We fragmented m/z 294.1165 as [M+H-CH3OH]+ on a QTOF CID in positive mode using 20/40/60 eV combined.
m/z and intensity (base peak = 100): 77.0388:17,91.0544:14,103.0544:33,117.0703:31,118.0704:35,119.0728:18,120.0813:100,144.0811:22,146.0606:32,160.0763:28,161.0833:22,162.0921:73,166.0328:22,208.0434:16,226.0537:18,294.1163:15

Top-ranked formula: C16H23NO4S
Groups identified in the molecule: amide, methoxy, benzene ring
Candidate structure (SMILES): O(C)C(C)c1cccc(NC(=O)CS(=O)(=O)C2CCCC2)c1
